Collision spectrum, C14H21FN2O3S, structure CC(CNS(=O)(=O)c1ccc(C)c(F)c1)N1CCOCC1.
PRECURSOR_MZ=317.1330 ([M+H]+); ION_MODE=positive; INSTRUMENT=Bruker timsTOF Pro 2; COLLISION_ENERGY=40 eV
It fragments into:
83.0293 / 4
84.0810 / 4 = C5H10N+
86.0604 / 3 = C4H8NO+
88.0758 / 6 = C4H10NO+
109.0452 / 100 = C7H6F+
114.0918 / 6 = C6H12NO+
128.1074 / 41 = C7H14NO+
137.0516 / 10
173.0073 / 27 = C7H6FO2S+
